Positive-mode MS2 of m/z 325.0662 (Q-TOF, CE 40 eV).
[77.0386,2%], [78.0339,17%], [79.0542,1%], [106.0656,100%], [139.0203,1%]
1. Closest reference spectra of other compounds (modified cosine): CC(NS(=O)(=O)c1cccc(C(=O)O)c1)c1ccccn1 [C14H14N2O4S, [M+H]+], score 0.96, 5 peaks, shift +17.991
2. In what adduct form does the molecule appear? [M+H]+
3. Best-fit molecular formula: C14H13FN2O4S
4. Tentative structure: CC(NS(=O)(=O)c1ccc(F)c(C(=O)O)c1)c1ccccn1
5. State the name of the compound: 2-fluoro-5-{[1-(pyridin-2-yl)ethyl]sulfamoyl}benzoic acid
